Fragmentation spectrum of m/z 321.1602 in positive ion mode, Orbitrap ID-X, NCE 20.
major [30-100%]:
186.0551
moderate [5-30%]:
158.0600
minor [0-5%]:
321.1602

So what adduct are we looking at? [M+H]+
Molecule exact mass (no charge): 320.1525
Which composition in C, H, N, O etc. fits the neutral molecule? C20H20N2O2
Elemental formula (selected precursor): C20H21N2O2+
Interpreted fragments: 186.0551 C11H8NO2+, 158.0600 C10H8NO+
2D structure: Cc1cc(C)c(NC(=O)COc2cccc3cccnc23)c(C)c1
Compound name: 2-quinolin-8-yloxy-N-(2,4,6-trimethylphenyl)acetamide
